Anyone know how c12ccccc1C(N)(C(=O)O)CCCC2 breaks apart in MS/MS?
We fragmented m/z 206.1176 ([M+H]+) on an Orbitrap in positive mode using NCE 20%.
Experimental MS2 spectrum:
| m/z | rel. int. | ion |
|---|---|---|
| 143.0854 | 100 | C11H11+ |
| 161.0960 | 9 | C11H13O+ |
| 145.1011 | 6 | C11H13+ |
| 189.0909 | 6 | C12H13O2+ |
| 171.0804 | 5 | C12H11O+ |
| 117.0698 | 2 | C9H9+ |
